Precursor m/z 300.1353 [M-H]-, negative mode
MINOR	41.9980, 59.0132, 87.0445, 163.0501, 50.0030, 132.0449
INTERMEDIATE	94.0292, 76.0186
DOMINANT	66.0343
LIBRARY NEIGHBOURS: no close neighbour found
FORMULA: C16H19N3O3
FRAGMENTS: 94.0292 C5H4NO-; 76.0186 C5H2N-; 66.0343 C4H4N-; 59.0132 C2H3O2-; 41.9980 CNO-
DIAGNOSTIC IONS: 41.9980 = cyanate
GROUPS: amide, pyridine
SMILES: O=C(NCCn1cccc1)c1ccc(OC2CCOC2)nc1
NAME: N-(2-(1H-pyrrol-1-yl)ethyl)-6-((tetrahydrofuran-3-yl)oxy)nicotinamide
INSTRUMENT: Orbitrap ID-X
COLLISION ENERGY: NCE 60%
